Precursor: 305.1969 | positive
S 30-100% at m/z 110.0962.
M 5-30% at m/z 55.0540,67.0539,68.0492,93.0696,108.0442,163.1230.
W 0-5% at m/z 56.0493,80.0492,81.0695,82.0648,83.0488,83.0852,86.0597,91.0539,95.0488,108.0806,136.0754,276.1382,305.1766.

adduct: [M+H]+
candidate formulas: C16H24N4O2 (-1.0 ppm), C11H24F4N4O (+3.3 ppm), C13H25FN4O3 (-4.8 ppm); 8 CHNOPSFCl formulas within 5 ppm
formula: C16H24N4O2
fragments: 110.0962 C7H12N+, 68.0492 C4H6N+, 55.0540 C4H7+
smiles: COCc1cn(C2CC3CCC(C2)N3C(=O)C2CCC2)nn1
instrument: Orbitrap ID-X
collision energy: NCE 60
